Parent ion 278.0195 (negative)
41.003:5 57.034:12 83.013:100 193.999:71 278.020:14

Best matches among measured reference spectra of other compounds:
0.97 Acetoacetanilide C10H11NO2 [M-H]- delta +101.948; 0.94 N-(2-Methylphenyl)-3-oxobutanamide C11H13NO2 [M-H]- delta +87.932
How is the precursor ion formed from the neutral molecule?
[M-H]-
Neutral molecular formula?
C11H9ClF3NO2
Elemental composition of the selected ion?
C11H8ClF3NO2-
Interpreted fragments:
193.999 C7H4ClF3N-; 83.013 C4H3O2-; 57.034 C3H5O-; 41.003 C2HO-
To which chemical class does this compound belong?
Trifluoromethylbenzenes
Which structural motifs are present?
amide, ketone, benzene ring, trifluoromethyl, aryl chloride
Top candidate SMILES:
CC(=O)CC(=O)Nc1ccc(Cl)c(C(F)(F)F)c1
Compound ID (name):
Fasentin
MS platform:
Orbitrap ID-X
Energy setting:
NCE 20/30/60 merged
